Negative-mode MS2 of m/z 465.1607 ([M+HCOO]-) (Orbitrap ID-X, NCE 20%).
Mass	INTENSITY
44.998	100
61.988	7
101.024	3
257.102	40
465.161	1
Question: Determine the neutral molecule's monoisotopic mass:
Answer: 420.1632
Question: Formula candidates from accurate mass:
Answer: C18H27F2N2O5P (-0.2 ppm), C18H28O11 (-1.6 ppm), C16H21FN10OS (+4.9 ppm); 89 CHNOPSFCl formulas within 5 ppm
Question: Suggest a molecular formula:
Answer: C18H28O11
Question: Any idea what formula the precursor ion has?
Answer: C19H29O13-
Question: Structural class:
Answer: Carbohydrates and carbohydrate conjugates
Question: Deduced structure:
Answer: COC(=O)C1=COC(OC2OC(CO)C(O)C(O)C2O)C2C(C)OC(OC)CC12
Question: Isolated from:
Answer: Cornus officinalis, Sarracenia purpurea and others
